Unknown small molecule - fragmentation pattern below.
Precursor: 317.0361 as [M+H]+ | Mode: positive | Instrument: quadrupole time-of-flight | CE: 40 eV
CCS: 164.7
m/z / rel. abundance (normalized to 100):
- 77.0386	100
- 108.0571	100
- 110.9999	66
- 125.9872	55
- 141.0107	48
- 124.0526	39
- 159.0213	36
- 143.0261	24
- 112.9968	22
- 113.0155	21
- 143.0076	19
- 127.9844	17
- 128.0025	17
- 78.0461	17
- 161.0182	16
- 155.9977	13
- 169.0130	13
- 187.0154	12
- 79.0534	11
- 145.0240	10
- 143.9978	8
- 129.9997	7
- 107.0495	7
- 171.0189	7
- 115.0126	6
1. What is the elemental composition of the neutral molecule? C12H13ClN2O4S
2. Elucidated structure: COc1cc(S(=O)(=O)n2ccc(C)n2)c(OC)cc1Cl
